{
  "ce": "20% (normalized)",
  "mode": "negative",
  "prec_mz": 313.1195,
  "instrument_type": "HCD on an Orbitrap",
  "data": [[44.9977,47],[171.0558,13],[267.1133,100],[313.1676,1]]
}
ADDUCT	[M+HCOO]-
FORMULA	C16H16N2O2
PRECURSOR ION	C17H17N2O4-
GROUPS	amide; alcohol; benzene ring; pyridine
SMILES	N(C(=O)c1cccc2cnccc12)C1C=CC(CO)C1
